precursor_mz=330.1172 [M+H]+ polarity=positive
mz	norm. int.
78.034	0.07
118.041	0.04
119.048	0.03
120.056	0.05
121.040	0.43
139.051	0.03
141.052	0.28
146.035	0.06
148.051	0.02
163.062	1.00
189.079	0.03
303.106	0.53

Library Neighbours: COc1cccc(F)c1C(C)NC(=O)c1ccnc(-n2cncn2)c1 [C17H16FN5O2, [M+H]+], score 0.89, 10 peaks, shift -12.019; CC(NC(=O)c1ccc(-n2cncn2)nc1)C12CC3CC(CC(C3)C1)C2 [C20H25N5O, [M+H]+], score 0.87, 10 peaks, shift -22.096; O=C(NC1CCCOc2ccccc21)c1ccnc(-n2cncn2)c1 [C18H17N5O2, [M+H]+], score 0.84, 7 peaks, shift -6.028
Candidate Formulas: C18H17ClFN3 (+1.3 ppm), C8H15ClF3N9 (+2.5 ppm), C16H13F2N5O (+3.4 ppm), C14H19NO8 (-3.5 ppm), C7H16F5N5O4 (-7.1 ppm); 52 CHNOPSFCl formulas within 10 ppm
Formula: C16H13F2N5O
Precursor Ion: C16H14F2N5O+
Fragments: 141.052 C8H7F2+, 121.040 C6H5N2O+
Rdbe: 12
Smiles: CC(NC(=O)c1ccnc(-n2cncn2)c1)c1cc(F)ccc1F
Instrument: Bruker timsTOF Pro 2
Collision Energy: 40 eV
Ccs: 187.6
